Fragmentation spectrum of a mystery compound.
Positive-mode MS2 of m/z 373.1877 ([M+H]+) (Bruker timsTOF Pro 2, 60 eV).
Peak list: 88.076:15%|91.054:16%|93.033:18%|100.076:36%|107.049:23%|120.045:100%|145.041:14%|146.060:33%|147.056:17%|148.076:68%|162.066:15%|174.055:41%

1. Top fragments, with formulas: 174.055 C10H8NO2+, 148.076 C9H10NO+, 147.056 C8H7N2O+, 146.060 C9H8NO+, 120.045 C7H6NO+, 107.049 C7H7O+, 100.076 C5H10NO+, 93.033 C6H5O+
2. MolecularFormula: C19H24N4O4
3. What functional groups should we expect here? amide; aniline nitrogen; benzene ring; morpholine
4. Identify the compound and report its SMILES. C1C(C(=O)N2CCOCC2)Oc2ccccc2N1Cc1noc(CCC)n1
